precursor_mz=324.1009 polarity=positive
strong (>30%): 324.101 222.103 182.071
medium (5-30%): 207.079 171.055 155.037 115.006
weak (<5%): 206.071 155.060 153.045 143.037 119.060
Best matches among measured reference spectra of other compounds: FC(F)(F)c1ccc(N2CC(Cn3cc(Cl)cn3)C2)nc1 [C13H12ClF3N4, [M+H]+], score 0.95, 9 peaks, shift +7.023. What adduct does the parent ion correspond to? [M+H]+. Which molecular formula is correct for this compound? C17H14ClN5. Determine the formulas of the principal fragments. 222.103 C14H12N3+; 182.071 C11H8N3+; 171.055 C7H10ClN3+. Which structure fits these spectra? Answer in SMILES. N#Cc1cc(N2CC(Cn3cc(Cl)cn3)C2)nc2ccccc12. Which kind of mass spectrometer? Orbitrap ID-X. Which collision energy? merged NCE 20/30/45/60.
